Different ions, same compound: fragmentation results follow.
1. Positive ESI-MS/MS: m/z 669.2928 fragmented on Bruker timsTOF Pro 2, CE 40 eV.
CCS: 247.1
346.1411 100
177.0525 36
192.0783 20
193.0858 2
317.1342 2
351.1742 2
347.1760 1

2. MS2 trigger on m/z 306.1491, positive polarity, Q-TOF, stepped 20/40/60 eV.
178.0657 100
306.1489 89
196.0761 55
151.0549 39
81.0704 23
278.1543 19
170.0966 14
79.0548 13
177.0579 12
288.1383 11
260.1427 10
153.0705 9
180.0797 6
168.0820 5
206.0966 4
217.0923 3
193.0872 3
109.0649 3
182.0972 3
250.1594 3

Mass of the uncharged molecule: 323.1518 from 669.2928 as [2M+Na]+; 323.1524 from 306.1491 as [M+H-H2O]+.
What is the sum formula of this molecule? C20H21NO3
Annotate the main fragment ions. from the [M+H-H2O]+ precursor, 278.1543 C19H20NO+, 196.0761 C13H10NO+, 178.0657 C13H8N+, 151.0549 C12H7+, 81.0704 C6H9+
Record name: 2-[([1,1'-biphenyl]-2-ylamino)carbonyl]cyclohexanecarboxylic acid
Q: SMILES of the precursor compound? O=C(O)C1CCCCC1C(=O)Nc1ccccc1-c1ccccc1
